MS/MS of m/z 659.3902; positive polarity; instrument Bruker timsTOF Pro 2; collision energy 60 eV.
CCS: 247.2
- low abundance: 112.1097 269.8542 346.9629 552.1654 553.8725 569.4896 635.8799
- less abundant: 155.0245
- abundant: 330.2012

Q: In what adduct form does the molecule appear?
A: [2M+H]+
Q: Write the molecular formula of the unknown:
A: C19H24FN3O
Q: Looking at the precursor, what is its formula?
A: C38H49F2N6O2+
Q: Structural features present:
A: amide; benzene ring; pyrazole; aryl fluoride
Q: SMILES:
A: Cc1n[nH]c(C)c1C(C)C(=O)NCC1(Cc2ccc(F)cc2)CC1
